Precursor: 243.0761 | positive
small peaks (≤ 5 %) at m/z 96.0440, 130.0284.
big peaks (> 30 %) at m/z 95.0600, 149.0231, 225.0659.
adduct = [M+H]+
neutral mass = 242.0691
candidate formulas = C10H14ClF3O (+1.2 ppm), C13H10N2O3 (-1.3 ppm), C9H14F3O2P (+2.0 ppm), C5H12ClFN6O2 (-2.5 ppm); 10 CHNOPSFCl formulas within 5 ppm
formula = C13H10N2O3
precursor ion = C13H11N2O3+
groups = carboxylic acid, amide, benzene ring, pyridine
smiles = O=C(O)c1ccccc1C(=O)Nc1ccccn1
instrument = Orbitrap ID-X
collision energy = 30% (normalized)
